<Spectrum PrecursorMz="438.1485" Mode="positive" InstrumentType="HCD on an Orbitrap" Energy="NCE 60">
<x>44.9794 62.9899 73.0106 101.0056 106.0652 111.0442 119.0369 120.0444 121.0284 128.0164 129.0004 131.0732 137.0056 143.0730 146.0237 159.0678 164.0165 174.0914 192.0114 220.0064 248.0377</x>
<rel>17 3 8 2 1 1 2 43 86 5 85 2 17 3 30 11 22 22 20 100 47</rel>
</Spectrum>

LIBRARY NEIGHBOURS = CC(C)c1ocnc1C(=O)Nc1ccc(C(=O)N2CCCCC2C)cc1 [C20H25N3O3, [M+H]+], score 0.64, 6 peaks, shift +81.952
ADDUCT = [M+H]+
NEUTRAL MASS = 437.1409
CANDIDATE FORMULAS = C12H28N3O12P (+0.4 ppm), C23H23N3O4S (+0.7 ppm), C22H25ClFNO5 (+1.6 ppm); 104 CHNOPSFCl formulas within 5 ppm
FORMULA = C23H23N3O4S
RDBE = 14
GROUPS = amide, methoxy, thioether, benzene ring, indole
NAME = N-(4-{[2-(5-METHOXY-1H-INDOL-3-YL)ETHYL]CARBAMOYL}PHENYL)-5,6-DIHYDRO-1,4-OXATHIINE-2-CARBOXAMIDE
SMILES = c1[nH]c2ccc(OC)cc2c1CCNC(=O)c1ccc(NC(=O)C2=CSCCO2)cc1
